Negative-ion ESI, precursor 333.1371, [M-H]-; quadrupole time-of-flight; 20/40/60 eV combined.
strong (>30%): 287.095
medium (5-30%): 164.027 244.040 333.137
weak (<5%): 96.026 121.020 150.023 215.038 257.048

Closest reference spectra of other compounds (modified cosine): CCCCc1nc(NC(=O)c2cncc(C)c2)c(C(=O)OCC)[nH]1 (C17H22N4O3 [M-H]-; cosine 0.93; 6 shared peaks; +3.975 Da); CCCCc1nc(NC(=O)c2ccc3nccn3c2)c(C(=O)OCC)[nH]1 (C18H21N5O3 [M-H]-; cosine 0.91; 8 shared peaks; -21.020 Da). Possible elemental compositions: C16H19FN4O3 (+0.8 ppm), C12H24F2O8 (+1.4 ppm), C14H19ClN8 (+6.8 ppm), C9H24F2N6OS2 (+6.8 ppm), C14H18F4N4O (+8.1 ppm); 54 CHNOPSFCl formulas within 10 ppm. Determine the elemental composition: C16H19FN4O3. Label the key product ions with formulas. 287.095 C14H12FN4O2-, 215.038 C10H4FN4O-. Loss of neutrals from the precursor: C2H6O (ethanol) to 287.095. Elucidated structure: C(C)OC(=O)c1[nH]c(CCCC)nc1NC(=O)c1cncc(F)c1. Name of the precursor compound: ethyl 2-butyl-4-(5-fluoropyridine-3-amido)-1H-imidazole-5-carboxylate.
